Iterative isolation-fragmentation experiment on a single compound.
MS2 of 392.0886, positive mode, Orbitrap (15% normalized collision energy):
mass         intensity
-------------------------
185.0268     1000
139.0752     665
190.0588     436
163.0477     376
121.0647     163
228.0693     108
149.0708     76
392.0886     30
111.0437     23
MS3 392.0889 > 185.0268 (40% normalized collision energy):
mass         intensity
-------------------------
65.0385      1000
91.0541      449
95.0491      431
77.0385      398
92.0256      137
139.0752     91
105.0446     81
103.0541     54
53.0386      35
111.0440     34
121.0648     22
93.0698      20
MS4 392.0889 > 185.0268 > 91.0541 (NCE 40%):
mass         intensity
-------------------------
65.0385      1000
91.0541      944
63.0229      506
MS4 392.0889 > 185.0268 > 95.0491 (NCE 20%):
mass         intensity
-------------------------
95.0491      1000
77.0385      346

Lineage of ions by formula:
C15H17F3N3O4S+ -(C7H8F3N3O)-> C8H9O3S+ -(CH2O3S)-> C7H7+
C15H17F3N3O4S+ -(C7H8F3N3O)-> C8H9O3S+ -(C2H2O2S)-> C6H7O+
Anyone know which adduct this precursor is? [M+H]+. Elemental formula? C15H16F3N3O4S. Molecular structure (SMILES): CCOc1cccc(S(=O)(=O)NC(=O)C(C)n2ccc(C(F)(F)F)n2)c1.
